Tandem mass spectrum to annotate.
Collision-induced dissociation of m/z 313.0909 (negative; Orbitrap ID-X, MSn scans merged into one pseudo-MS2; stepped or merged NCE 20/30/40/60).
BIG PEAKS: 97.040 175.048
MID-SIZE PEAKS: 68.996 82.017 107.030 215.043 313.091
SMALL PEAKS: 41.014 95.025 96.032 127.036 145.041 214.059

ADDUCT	[M-H]-
FORMULA	C13H13F3N4O2
SMILES	Cc1cc(NC(=O)Cn2nc(C(F)(F)F)cc2C2CC2)no1
